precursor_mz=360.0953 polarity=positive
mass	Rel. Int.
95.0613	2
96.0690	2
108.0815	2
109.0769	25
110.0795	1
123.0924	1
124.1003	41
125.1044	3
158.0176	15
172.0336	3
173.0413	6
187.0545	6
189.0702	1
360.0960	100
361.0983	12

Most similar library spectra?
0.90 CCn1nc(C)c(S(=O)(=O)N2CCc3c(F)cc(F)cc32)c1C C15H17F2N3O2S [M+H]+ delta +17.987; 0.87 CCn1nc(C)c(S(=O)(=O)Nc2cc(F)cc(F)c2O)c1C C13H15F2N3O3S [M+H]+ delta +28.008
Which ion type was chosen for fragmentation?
[M+H]+
Empirical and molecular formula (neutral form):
C15H19ClFN3O2S
Assign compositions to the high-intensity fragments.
124.1003 C7H12N2+
Substructure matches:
aniline nitrogen; sulfonamide; benzene ring; pyrazole; aryl fluoride; aryl chloride
In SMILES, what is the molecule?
CCN(c1ccc(Cl)cc1F)S(=O)(=O)c1c(C)nn(CC)c1C
MS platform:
Bruker timsTOF Pro 2
Collision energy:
20/40/60 eV combined
CCS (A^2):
176.0
